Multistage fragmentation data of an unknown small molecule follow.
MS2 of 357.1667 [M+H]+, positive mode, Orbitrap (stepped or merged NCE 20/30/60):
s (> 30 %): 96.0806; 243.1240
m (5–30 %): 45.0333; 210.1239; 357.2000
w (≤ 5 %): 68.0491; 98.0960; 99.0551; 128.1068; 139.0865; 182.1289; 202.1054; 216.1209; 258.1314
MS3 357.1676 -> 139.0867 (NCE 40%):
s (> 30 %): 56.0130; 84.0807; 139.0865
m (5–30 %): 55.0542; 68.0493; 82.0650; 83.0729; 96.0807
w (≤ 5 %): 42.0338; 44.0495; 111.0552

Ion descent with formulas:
C17H21N6O3+ -(C10H10N4O2)-> C7H11N2O+
Formula:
C17H20N6O3
Propose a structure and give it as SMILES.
COCc1noc(C2CCCCN2Cc2nc(-c3ccccn3)no2)n1
Which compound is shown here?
2-[5-({2-[3-(METHOXYMETHYL)-1,2,4-OXADIAZOL-5-YL]PIPERIDIN-1-YL}METHYL)-1,2,4-OXADIAZOL-3-YL]PYRIDINE
